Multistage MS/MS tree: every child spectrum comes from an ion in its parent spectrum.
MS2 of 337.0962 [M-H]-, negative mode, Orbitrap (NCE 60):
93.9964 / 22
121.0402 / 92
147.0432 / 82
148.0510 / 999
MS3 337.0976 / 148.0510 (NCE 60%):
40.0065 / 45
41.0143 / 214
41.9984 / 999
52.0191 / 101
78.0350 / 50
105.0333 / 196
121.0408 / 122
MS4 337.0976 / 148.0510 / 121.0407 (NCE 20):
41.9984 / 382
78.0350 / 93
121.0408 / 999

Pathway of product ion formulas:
C14H17N4O4S-, minus C7H11NO3S gives C7H6N3O-, minus CHN gives C6H5N2O-
{"formula": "C14H18N4O4S", "smiles": "O=S(C)(=O)N1CCC(c2nc(-c3ccc(C)[nH]c3=O)no2)CC1"}
